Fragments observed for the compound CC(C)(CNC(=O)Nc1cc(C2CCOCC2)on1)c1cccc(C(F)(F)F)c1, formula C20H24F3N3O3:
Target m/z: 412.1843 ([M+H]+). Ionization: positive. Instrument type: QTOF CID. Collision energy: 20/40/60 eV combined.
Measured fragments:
<pre>
peak 109.067 / 3
peak 111.056 / 3
peak 159.043 / 18
peak 169.098 / 51
peak 195.078 / 10 <C9H11N2O3+>
peak 196.091 / 4 <C11H12F2N+>
peak 212.104 / 7 <C9H14N3O3+>
peak 224.089 / 20
peak 352.166 / 4 <C20H22N3O3+>
peak 372.172 / 3 <C20H23FN3O3+>
peak 392.179 / 19 <C20H24F2N3O3+>
peak 412.185 / 100 <C20H25F3N3O3+>
</pre>
Ion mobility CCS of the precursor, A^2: 194.4
